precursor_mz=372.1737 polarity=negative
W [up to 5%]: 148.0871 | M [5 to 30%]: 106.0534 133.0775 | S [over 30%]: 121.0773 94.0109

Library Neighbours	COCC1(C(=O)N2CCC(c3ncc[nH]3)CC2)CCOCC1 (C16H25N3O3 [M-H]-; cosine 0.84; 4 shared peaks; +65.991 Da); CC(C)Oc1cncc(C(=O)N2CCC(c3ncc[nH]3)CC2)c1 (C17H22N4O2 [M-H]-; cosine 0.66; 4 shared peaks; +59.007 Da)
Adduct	[M+HCOO]-
Formula	C16H23F2N3O2
Precursor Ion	C17H24F2N3O4-
Groups	amide, alcohol, piperidine, pyrazole
Name	2,2-difluoro-2-(1-hydroxycyclohexyl)-1-[4-(1H-pyrazol-5-yl)piperidin-1-yl]ethan-1-one
Smiles	O=C(N1CCC(c2ccn[nH]2)CC1)C(F)(F)C1(O)CCCCC1
Instrument	Bruker timsTOF Pro 2
Collision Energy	60 eV
Ccs	180.1
